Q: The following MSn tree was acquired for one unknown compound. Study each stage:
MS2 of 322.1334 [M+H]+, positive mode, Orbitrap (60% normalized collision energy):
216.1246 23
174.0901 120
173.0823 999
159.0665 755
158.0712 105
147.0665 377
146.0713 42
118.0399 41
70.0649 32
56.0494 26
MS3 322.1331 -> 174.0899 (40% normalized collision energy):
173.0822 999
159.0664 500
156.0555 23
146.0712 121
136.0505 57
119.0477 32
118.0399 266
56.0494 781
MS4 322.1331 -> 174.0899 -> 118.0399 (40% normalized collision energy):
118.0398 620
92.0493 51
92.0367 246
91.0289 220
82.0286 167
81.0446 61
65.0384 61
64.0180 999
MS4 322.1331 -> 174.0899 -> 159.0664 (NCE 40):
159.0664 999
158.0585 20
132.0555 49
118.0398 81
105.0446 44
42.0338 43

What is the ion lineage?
C14H20N5O2S+ -(C5H10NO2S)-> C9H10N4+ -(C3H6N)-> C6H4N3+
C14H20N5O2S+ -(C5H10NO2S)-> C9H10N4+ -(CH3)-> C8H7N4+
Chemical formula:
C14H19N5O2S
Annotated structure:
CN(CC1CN(c2ncnc3[nH]ccc23)C1)S(=O)(=O)C1CC1
